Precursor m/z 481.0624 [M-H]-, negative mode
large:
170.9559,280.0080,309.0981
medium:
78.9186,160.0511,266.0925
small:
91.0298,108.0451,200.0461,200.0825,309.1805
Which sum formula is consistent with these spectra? C21H19BrN6O3
What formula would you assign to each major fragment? 309.0981 C16H13N4O3-, 280.0080 C11H11BrN3O-, 266.0925 C15H12N3O2-, 170.9559 C5H4BrN2-, 160.0511 C8H6N3O-
Rings/DBs: 15
Compound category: Amino acids, peptides, and analogues
Output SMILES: NC(=O)c1nn(CC(=O)N2C(C(=O)Nc3cccc(Br)n3)CC3CC32)c2ccccc12
Which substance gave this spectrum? Complement factor D-IN-1
Instrument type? Orbitrap ID-X
Energy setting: 30% (normalized)
